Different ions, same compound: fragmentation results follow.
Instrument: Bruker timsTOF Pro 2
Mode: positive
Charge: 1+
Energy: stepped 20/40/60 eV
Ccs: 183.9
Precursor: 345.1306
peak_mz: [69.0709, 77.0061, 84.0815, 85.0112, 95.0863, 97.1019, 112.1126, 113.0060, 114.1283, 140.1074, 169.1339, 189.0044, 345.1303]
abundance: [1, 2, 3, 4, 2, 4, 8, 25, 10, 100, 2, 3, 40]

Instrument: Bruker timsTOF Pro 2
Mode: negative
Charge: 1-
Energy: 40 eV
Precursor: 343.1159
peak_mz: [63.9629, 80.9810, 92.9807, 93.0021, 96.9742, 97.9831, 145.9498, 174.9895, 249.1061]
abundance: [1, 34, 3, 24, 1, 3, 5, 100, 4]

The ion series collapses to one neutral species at 344.1233 from 345.1306 as [M+H]+, 344.1232 from 343.1159 as [M-H]-.
Deduce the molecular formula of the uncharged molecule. C15H24N2O3S2. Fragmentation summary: from the [M+H]+ precursor, 140.1074 C8H14NO+, 114.1283 C7H16N+, 112.1126 C7H14N+, 97.1019 C7H13+, 85.0112 C4H5S+. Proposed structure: CCS(=O)(=O)c1ccc(CNC(=O)N2CCCCCC2C)s1.
